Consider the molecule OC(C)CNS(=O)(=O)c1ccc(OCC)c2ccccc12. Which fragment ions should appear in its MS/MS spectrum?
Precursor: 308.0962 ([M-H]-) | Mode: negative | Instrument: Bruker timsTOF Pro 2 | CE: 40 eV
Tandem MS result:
BEGIN PEAKS
142.042 = 999 = C10H6O-
158.037 = 582
206.004 = 312 = C10H6O3S-
234.022 = 155 = C11H8NO3S-
157.053 = 112
170.062 = 99
171.082 = 80 = C12H11O-
77.965 = 66 = NO2S-
143.050 = 66 = C10H7O-
250.055 = 59 = C12H12NO3S-
221.016 = 48 = C10H7NO3S-
221.010 = 45
END PEAKS
